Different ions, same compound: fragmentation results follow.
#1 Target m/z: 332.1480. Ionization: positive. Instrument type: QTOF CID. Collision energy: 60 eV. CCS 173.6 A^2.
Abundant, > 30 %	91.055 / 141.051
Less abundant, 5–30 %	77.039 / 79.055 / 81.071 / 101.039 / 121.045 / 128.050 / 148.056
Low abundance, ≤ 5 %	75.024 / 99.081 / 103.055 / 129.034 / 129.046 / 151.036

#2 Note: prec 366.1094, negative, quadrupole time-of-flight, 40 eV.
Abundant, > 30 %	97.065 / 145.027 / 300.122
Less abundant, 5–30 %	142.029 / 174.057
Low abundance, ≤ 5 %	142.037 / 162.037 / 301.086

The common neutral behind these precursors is 331.1407 from 332.1480 as [M+H]+, 331.1400 from 366.1094 as [M+Cl]-.
Formula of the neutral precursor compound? C16H20F3NO3. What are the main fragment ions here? from the [M+Cl]- precursor, 300.122 C15H17F3NO2-, 174.057 C10H8NO2-, 145.027 C7H4F3-, 142.029 C9H4NO-, 97.065 C6H9O-. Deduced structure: O=C(NC(CO)c1ccccc1C(F)(F)F)C1(O)CCCCC1. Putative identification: 1-hydroxy-N-{2-hydroxy-1-[2-(trifluoromethyl)phenyl]ethyl}cyclohexane-1-carboxamide.
